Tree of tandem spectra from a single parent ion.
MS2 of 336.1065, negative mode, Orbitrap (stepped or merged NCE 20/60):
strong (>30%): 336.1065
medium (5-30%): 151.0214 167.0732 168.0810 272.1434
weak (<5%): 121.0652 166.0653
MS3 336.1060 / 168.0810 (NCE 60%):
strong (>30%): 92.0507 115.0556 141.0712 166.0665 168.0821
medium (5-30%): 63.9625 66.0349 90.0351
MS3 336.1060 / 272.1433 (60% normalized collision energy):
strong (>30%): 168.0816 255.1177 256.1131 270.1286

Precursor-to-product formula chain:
C20H18NO2S-, minus C8H8O2S gives C12H10N-
Question: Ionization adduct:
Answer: [M-H]-
Question: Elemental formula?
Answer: C20H19NO2S
Question: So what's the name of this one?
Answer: N-[1,1'-biphenyl]-4-yl-2,4-dimethylbenzenesulfonamide
Question: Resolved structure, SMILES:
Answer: Cc1ccc(S(=O)(=O)Nc2ccc(-c3ccccc3)cc2)c(C)c1
